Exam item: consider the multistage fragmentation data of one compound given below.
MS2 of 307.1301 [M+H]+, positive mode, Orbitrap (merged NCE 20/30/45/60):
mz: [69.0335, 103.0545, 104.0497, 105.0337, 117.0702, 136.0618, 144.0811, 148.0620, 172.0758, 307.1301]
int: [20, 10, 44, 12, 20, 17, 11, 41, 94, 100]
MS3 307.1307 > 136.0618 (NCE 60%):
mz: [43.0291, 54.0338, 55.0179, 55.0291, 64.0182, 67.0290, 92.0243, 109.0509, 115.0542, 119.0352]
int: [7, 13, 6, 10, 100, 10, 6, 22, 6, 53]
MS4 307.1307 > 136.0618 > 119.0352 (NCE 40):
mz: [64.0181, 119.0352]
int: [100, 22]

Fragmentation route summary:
C16H15N6O+ -(C11H9NO)-> C5H6N5+ -(H3N)-> C5H3N4+
{"formula": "C16H14N6O", "smiles": "c1ccc(-c2nc(CCNc3ncnc4[nH]ncc34)co2)cc1"}
